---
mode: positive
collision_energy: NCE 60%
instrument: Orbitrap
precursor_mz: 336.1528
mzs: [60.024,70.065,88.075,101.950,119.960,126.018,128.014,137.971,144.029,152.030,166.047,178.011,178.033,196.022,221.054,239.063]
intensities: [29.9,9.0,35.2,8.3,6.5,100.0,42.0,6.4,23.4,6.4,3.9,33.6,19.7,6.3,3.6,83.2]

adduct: [M+H]+
precursor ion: C14H21F3N3O3+
formula: C14H20F3N3O3
rdbe: 5
smiles: C(F)(F)(F)c1onc(C)c1C(=O)NCC(C)(C)N1CCOCC1
